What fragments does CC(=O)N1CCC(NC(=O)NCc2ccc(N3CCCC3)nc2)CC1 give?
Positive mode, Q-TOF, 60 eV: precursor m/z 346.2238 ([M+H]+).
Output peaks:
HIGH (> 30 %): 133.078 [C8H9N2+], 161.108 [C10H13N2+]. MID (5–30 %): 106.066 [C7H8N+], 107.062 [C6H7N2+], 119.063 [C7H7N2+], 132.075, 134.097, 147.092 [C9H11N2+], 149.109 [C9H13N2+], 162.067 [C8H8N3O+], 202.098 [C11H12N3O+], 204.114 [C11H14N3O+].
